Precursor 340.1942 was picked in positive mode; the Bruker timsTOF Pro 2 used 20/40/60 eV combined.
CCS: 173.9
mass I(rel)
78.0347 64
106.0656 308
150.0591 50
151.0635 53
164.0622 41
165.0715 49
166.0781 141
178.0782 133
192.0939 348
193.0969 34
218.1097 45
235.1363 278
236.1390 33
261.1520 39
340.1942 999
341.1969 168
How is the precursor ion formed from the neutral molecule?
[M+H]+
Formula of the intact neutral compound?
C19H22FN5
Which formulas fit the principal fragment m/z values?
235.1363 C12H16FN4+, 192.0939 C10H11FN3+, 178.0782 C9H9FN3+, 166.0781 C8H9FN3+, 106.0656 C7H8N+
Sum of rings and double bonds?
11
Annotation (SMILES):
CC(c1ccccn1)N1CCN(c2nc3c(F)cccc3n2C)CC1
